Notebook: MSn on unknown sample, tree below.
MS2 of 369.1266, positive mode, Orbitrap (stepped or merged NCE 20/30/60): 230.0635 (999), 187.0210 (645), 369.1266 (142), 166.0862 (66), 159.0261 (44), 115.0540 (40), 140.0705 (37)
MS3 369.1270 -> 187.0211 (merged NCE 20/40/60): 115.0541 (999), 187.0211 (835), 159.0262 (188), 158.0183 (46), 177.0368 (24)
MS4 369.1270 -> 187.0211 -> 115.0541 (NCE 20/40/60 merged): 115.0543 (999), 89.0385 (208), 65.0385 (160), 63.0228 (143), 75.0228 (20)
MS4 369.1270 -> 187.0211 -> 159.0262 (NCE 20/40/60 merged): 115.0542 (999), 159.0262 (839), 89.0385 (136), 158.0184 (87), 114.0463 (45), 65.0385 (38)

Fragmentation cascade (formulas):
C20H21N2O3S+ -(C9H14N2O2)-> C11H7OS+ -(CO)-> C10H7S+
adduct: [M+H]+
formula: C20H20N2O3S
smiles: c1cscc1-c1ccc(C(=O)NCCn2c(C)cc(OC)cc2=O)cc1
